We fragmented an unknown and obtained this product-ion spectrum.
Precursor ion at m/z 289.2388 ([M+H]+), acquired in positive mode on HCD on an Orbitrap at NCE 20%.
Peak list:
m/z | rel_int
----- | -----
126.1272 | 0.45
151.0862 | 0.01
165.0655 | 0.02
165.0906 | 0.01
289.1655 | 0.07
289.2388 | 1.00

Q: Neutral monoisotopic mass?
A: 288.2314
Q: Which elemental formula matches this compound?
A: C17H28N4
Q: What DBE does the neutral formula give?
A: 6
Q: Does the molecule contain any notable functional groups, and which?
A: tertiary amine; piperidine; pyrimidine
Q: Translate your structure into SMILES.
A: Cc1nc2c(c(NC(C)C3CCN(C)CC3)n1)CCCC2
